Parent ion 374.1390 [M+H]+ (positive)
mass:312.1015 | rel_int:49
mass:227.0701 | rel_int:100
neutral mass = 373.1314
candidate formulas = C23H19NO4 (+0.8 ppm), C14H25ClFNO7 (+3.7 ppm), C18H19F4NO3 (+4.3 ppm); 51 CHNOPSFCl formulas within 5 ppm
formula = C23H19NO4
groups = imide, methoxy, benzene ring
smiles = c1(Oc2ccccc2OC)ccc2c(c1)C(=O)N(c1ccccc1CC)C2=O
name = 2-(2-ethylphenyl)-5-(2-methoxyphenoxy)-1H-isoindole-1,3(2H)-dione
instrument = Orbitrap ID-X
collision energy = NCE 60%
